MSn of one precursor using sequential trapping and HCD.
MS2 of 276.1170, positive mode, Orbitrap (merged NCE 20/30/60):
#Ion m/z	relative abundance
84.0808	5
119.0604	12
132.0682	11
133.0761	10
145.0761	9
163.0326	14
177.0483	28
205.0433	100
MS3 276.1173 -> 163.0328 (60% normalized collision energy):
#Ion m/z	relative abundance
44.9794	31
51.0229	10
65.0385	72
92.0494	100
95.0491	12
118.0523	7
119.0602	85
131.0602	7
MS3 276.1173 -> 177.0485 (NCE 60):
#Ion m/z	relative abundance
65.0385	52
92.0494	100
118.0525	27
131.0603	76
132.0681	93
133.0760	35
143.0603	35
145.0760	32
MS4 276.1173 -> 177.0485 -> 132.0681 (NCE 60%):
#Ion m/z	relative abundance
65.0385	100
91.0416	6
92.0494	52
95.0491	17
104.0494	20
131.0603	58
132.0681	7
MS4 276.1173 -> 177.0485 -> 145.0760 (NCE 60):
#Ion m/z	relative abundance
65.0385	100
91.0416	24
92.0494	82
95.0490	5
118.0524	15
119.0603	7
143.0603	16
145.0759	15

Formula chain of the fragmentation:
C14H18N3OS+ -(C6H11NO)-> C8H7N2S+
C14H18N3OS+ -(C5H9NO)-> C9H9N2S+ -(CHS)-> C8H8N2+
C14H18N3OS+ -(C5H9NO)-> C9H9N2S+ -(S)-> C9H9N2+
ADDUCT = [M+H]+
FORMULA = C14H17N3OS
SMILES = C1C(C)CN1C(=O)CSc1nc2ccccc2n1C
